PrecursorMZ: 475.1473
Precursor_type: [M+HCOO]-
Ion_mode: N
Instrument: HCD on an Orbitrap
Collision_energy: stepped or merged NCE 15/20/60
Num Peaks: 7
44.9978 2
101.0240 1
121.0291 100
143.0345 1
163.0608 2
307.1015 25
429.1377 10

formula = C19H26O11
class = Organooxygen compounds / Carbohydrates and carbohydrate conjugates
smiles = O=C(OCC1OC(OC2COC(CO)C(O)C2O)C(O)C(O)C1O)c1ccccc1
